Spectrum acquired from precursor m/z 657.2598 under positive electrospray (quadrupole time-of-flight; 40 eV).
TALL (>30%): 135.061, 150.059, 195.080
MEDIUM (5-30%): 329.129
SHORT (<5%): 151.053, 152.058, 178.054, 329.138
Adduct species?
[2M+H]+
Molecular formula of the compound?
C15H21FN2O3S
Top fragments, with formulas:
195.080 C6H15N2O3S+, 151.053 C4H11N2O2S+, 150.059 C5H12NO2S+
Elucidated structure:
CCCCS(=O)(=O)NCC(=O)NC1CCc2c(F)cccc21
